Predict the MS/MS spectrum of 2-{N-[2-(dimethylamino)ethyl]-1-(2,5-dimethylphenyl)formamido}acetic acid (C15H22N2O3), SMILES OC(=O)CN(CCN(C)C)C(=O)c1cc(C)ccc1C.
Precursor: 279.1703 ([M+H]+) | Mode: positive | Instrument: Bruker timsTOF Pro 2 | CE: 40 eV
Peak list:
Tall [>30%]: [105.0703 [C8H9+]; 133.0655 [C9H9O+]; 234.1133 [C13H16NO3+]]
Medium [5-30%]: [79.0545]
Short [<5%]: [77.0387 [C6H5+]; 103.0547 [C8H7+]]
